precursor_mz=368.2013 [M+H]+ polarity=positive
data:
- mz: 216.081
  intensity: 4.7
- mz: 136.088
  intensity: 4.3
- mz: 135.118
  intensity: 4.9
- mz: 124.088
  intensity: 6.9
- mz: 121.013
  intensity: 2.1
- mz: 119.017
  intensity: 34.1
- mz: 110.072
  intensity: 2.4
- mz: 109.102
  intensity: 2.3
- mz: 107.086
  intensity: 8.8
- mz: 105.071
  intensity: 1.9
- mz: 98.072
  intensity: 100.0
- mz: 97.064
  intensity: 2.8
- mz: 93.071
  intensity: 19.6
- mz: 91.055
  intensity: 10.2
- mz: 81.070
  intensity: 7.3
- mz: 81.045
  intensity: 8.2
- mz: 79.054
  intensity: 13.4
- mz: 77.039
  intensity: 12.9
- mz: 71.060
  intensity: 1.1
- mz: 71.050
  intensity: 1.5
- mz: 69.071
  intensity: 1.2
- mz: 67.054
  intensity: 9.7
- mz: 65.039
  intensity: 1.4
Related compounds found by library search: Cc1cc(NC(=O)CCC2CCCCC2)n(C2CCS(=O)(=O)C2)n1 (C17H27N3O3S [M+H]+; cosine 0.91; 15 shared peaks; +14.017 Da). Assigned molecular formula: C18H29N3O3S. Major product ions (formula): 119.017 C4H7O2S+; 98.072 C4H8N3+; 93.071 C7H9+. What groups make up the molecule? amide; sulfone; pyrazole. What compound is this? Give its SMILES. Cc1cc(NC(=O)CCCC2CCCCC2)n(C2CCS(=O)(=O)C2)n1. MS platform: Bruker timsTOF Pro 2. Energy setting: 60 eV. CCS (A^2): 196.2.
